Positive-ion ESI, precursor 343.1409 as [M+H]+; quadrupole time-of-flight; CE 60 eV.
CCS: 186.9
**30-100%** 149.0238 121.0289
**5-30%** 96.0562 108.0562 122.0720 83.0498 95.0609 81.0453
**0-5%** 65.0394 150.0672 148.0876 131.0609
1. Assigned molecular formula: C17H18N4O4
2. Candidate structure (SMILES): O=C(NC1CCOCC1Nc1ccncn1)c1ccc2c(c1)OCO2
